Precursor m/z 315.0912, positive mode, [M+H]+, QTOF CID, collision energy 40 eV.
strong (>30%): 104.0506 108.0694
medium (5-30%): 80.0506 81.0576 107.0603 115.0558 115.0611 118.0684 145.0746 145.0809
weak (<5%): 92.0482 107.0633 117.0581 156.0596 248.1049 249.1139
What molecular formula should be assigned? C15H14N4O2S. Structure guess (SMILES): Cc1cccc(NS(=O)(=O)c2cnn(-c3ccccc3)c2)n1.
